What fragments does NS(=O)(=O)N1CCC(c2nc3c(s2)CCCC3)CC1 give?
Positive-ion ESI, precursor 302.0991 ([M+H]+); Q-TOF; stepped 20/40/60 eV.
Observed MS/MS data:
79.0547/0.03 82.0657/0.10[C5H8N+] 112.0228/0.04[C5H6NS+] 138.0375/0.03[C7H8NS+] 140.0531/0.27[C7H10NS+] 152.0531/0.03[C8H10NS+] 166.0688/0.17[C9H12NS+] 167.0645/0.19[C8H11N2S+] 178.0684/0.04[C10H12NS+] 180.0843/0.04[C10H14NS+] 192.0842/0.06[C11H14NS+] 193.0816/0.04 206.0999/0.05[C12H16NS+] 221.1109/0.12[C12H17N2S+] 223.1266/0.14[C12H19N2S+] 285.0731/0.14[C12H17N2O2S2+] 302.1006/1.00[C12H20N3O2S2+].
